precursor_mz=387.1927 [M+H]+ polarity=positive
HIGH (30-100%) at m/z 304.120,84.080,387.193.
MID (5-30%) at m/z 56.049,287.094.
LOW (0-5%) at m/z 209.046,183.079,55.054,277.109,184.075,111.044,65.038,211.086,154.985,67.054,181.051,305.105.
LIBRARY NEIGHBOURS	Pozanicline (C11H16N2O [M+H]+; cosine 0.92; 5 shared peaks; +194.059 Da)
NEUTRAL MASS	386.1855
CANDIDATE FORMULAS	C22H22N6O (-0.2 ppm), C12H31N6O4PS (-2.8 ppm), C16H32F2N2O2S2 (-4.9 ppm); 44 CHNOPSFCl formulas within 5 ppm
FORMULA	C22H22N6O
PRECURSOR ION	C22H23N6O+
SMILES	Nc1ncnc2c1c(-c1ccc(Oc3ccccc3)cc1)nn2C1CCCNC1
NAME	Btk inhibitor 1
INSTRUMENT	Orbitrap ID-X
COLLISION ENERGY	merged NCE 20/45/60
